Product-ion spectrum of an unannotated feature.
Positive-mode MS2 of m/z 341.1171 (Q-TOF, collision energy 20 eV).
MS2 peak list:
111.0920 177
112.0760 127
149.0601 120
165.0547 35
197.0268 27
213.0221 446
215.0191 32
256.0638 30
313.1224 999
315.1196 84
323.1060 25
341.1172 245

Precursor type [M+H]+; M(neutral) = 341.1171 - 1.0073 = 340.1098 Da.
Taking C15H20N2O5S from the 83 candidates at 10 ppm (+1.6 ppm error, RDBE 7).
What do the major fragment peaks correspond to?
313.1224 C14H21N2O4S+, loss of carbon monoxide (CO)
256.0638 C11H14NO4S+, loss of C4H7NO
213.0221 C9H9O4S+, loss of C6H12N2O
149.0601 C9H9O2+, loss of C6H12N2O3S
112.0760 C6H10NO+, loss of C9H11NO4S
111.0920 C6H11N2+, loss of C9H10O5S
Parts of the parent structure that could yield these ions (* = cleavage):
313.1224 *NCCN(C(*)(C)C)S(=O)(=O)c1ccc2c(c1)OCCCO2
256.0638 *CCN(*)S(=O)(=O)c1ccc2c(c1)OCCCO2
213.0221 *S(=O)(=O)c1ccc2c(c1)OCCCO2
149.0601 *c1ccc2c(c1)OCCCO2
Identified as 4-(3,4-dihydro-2H-1,5-benzodioxepine-7-sulfonyl)-3,3-dimethylpiperazin-2-one (C15H20N2O5S); SMILES: CC1(C)C(=O)NCCN1S(=O)(=O)c1ccc2c(c1)OCCCO2
